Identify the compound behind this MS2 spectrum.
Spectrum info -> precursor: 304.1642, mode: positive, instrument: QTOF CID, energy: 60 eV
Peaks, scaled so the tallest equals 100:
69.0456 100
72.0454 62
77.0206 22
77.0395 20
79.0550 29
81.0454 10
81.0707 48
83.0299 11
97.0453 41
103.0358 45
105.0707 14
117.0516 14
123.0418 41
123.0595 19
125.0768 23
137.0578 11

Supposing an [M+H]+ ion, M works out to 304.1642 - 1.0073 = 303.1569 Da.
Mass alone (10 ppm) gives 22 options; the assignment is C14H20F3N3O, error +3.6 ppm, RDBE 5.
The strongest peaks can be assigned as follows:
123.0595 C8H8F+, loss of C6H13F2N3O
123.0418 C5H6F3+, loss of C9H15N3O
117.0516 C6H7F2+, loss of C8H14FN3O
103.0358 C5H5F2+, loss of C9H16FN3O
97.0453 C6H6F+, loss of C8H15F2N3O
81.0707 C6H9+, loss of C8H12F3N3O
77.0206 C3H3F2+, loss of C11H18FN3O
72.0454 C3H6NO+, loss of C11H15F3N2
69.0456 C3H5N2+, loss of C11H16F3NO
Observed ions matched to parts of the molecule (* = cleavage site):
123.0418 *CCC(*)CC(F)(F)F
81.0707 *C1CCCCC1*
72.0454 *CCC(=O)N*
69.0456 *n1cccn1
The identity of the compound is O=C(CCn1cccn1)NC1CCCCC1CC(F)(F)F, formula C14H20F3N3O.
Configuration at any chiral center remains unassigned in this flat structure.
